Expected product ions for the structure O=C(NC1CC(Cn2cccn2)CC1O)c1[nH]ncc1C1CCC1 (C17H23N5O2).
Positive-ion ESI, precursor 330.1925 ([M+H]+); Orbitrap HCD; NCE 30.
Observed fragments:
tall [over 30%]: 69.0444 [C3H5N2+], 147.0913 [C9H11N2+], 96.0804 [C6H10N+], 79.0539 [C6H7+], 312.1820 [C17H22N5O+], 167.0813. medium [5 to 30%]: 244.1443 [C14H18N3O+], 187.0610, 165.0543, 165.1020 [C9H13N2O+], 262.1550 [C14H20N3O2+], 164.1180 [C9H14N3+], 149.0707 [C8H9N2O+], 166.0972 [C8H12N3O+], 148.0865 [C8H10N3+]. short [up to 5%]: 182.1285 [C9H16N3O+].
